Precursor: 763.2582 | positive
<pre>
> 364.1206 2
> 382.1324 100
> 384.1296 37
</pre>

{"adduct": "[2M+H]+", "formula": "C21H20ClN3O2", "groups": "amide, benzene ring, imidazole, aryl chloride", "smiles": "O=C(Nc1ccc2[nH]c(C3CCCO3)nc2c1)C1CC1c1ccccc1Cl", "name": "2-(2-chlorophenyl)-N-[2-(oxolan-2-yl)-1H-1,3-benzodiazol-5-yl]cyclopropane-1-carboxamide", "instrument": "Bruker timsTOF Pro 2", "collision_energy": "stepped 20/40/60 eV", "ccs": "278.6"}
